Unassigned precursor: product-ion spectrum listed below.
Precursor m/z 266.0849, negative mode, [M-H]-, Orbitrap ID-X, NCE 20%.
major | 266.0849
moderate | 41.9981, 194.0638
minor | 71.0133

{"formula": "C13H17NO3S", "smiles": "O=C(O)CCNC(=O)c1cc2c(s1)CCCCC2"}
